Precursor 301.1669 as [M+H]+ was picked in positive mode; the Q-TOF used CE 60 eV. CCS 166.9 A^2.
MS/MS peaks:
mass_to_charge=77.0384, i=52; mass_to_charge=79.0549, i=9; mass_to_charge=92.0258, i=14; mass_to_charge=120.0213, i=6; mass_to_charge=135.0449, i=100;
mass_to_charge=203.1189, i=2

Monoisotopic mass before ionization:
300.1586
State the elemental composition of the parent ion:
C16H21N4O2+
Dominant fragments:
135.0449 C8H7O2+; 92.0258 C4H2N3+; 79.0549 C6H7+; 77.0384 C6H5+
What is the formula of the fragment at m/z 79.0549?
C6H7+
What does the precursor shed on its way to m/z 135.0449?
C8H14N4
Class-specific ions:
135.0449 = methylenedioxybenzyl or methoxybenzoyl; 77.0384 = phenyl
What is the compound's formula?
C16H20N4O2
In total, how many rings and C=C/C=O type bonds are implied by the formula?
9
Which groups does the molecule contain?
amide, methoxy, tertiary amine, benzene ring, piperazine, imidazole
Tentative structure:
COc1ccccc1C(=O)N1CCN(C)C(c2ncc[nH]2)C1
